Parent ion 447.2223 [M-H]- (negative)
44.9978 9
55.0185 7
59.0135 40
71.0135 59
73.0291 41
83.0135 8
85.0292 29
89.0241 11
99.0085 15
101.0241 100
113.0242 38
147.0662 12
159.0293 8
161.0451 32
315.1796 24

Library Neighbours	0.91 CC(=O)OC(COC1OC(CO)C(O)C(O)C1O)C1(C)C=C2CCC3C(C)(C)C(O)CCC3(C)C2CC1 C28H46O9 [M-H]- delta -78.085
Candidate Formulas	C21H36O10 (-2.8 ppm), C17H32N6O8 (+3.2 ppm), C12H30F2N10O6 (-4.9 ppm); 72 CHNOPSFCl formulas within 5 ppm
Formula	C21H36O10
Precursor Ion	C21H35O10-
Neutral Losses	C5H8O4 (an anhydropentose) to 315.1796
Smiles	CC1(C)C2CCC(COC3OC(COC4OCC(O)(CO)C4O)C(O)C(O)C3O)C1C2
Instrument	Orbitrap ID-X
Collision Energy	NCE 45
